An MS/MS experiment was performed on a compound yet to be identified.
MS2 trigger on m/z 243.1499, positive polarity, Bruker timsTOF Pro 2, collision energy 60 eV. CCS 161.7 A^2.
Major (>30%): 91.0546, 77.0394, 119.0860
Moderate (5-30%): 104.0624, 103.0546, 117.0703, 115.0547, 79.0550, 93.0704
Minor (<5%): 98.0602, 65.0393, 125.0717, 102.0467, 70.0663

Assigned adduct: [M+H]+. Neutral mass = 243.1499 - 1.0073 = 242.1426 Da.
Taking C15H18N2O from the 8 candidates at 10 ppm (+2.9 ppm error, RDBE 8).
Explained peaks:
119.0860 C9H11+, loss of C6H8N2O
104.0624 C8H8+, loss of C7H11N2O
103.0546 C8H7+, loss of C7H12N2O
91.0546 C7H7+, loss of C8H12N2O; benzyl/tropylium
77.0394 C6H5+, loss of C9H14N2O; phenyl
Cleaved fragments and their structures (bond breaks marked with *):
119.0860 *Cc1ccc(C)c(C)c1
104.0624 *c1ccc(C)c(C)c1
103.0546 *c1ccc(C)c(C)c1
Everything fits 3-[(3,4-dimethylphenyl)methyl]-5,6-dimethyl-3,4-dihydropyrimidin-4-one, C15H18N2O, SMILES c1(C)ncn(Cc2ccc(C)c(C)c2)c(=O)c1C.
